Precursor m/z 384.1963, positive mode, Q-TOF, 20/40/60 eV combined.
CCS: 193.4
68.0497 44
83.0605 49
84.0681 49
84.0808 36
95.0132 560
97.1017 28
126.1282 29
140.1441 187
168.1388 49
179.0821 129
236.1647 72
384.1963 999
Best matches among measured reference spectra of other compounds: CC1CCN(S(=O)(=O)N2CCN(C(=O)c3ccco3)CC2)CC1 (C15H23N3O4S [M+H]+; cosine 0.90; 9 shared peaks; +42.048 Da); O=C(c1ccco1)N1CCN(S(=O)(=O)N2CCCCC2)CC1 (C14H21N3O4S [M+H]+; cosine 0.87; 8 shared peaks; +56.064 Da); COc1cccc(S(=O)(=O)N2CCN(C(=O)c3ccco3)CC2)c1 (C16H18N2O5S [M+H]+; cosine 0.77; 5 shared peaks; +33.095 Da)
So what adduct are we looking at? [M+H]+
Mass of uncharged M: 383.1879
Possible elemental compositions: C21H28F3NS (-1.1 ppm), C20H31Cl2N3 (-1.3 ppm), C18H29N3O4S (+3.0 ppm), C14H31FN5O2PS (-7.8 ppm); 63 CHNOPSFCl formulas within 10 ppm
Chemical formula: C18H29N3O4S
Diagnostic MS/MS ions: 84.0808 = tetrahydropyridinium (piperidine type)
Best-matching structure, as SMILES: CC(C)(C)C1CCN(S(=O)(=O)N2CCN(C(=O)c3ccco3)CC2)CC1
